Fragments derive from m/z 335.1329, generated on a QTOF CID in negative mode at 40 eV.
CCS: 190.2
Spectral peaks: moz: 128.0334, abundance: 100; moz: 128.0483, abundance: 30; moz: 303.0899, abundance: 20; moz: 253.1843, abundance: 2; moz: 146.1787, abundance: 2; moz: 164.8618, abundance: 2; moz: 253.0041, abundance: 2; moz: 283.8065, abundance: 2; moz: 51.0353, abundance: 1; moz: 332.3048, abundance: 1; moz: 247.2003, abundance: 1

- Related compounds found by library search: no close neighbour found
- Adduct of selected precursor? [M-H]-
- Formulas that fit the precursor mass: C16H18F2N4O2 (+1.2 ppm), C17H27Cl2FO (-6.3 ppm), C12H24ClF3N2O3 (-7.7 ppm); 58 CHNOPSFCl formulas within 10 ppm
- State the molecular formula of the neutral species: C16H18F2N4O2
- DBE: 9
- Please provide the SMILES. Cc1noc(CN2CCCCC2C(=O)Nc2cc(F)cc(F)c2)n1
